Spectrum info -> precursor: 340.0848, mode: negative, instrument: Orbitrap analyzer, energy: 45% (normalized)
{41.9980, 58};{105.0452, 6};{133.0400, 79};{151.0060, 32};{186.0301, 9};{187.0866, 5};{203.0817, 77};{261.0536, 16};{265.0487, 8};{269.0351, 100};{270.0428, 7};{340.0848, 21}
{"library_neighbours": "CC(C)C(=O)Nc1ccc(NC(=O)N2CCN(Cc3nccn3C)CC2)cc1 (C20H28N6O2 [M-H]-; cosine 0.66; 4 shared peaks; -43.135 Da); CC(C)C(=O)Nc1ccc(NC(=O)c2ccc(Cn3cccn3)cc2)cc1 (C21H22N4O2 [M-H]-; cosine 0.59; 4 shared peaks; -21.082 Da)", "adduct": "[M-H]-", "formula": "C18H16ClN3O2", "precursor_ion": "C18H15ClN3O2-", "diagnostic_ions": "41.9980 = cyanate", "smiles": "CC(C)C(=O)Nc1ccc(-c2nc(-c3ccc(Cl)cc3)no2)cc1"}
